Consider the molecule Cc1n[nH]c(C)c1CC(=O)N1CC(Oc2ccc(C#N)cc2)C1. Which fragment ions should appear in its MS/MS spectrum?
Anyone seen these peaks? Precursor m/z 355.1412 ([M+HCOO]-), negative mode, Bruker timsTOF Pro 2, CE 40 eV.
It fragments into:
M/Z	relative abundance	assignment
109.080	13
118.030	100	C7H4NO-
144.044	8	C9H6NO-
173.072	55	C10H9N2O-
178.101	5
309.142	7
CCS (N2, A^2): 182.6
